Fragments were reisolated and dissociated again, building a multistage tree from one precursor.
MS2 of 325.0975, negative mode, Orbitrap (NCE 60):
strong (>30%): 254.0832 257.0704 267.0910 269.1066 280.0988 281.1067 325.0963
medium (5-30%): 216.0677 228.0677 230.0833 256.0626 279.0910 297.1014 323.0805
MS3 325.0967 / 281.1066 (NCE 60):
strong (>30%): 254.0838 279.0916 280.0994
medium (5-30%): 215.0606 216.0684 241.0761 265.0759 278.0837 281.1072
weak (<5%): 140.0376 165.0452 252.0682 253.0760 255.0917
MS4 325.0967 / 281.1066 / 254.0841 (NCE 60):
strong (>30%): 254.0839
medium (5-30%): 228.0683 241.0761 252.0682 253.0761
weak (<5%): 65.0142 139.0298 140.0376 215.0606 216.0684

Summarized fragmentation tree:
C21H13N2O2-, minus CO2 gives C20H13N2-, minus C2H3 gives C18H10N2-
Adduct: [M-H]-
Formula: C21H14N2O2
Smiles: N#Cc1c[nH]c2ccc(-c3ccc(-c4c(O)cccc4O)cc3)cc12
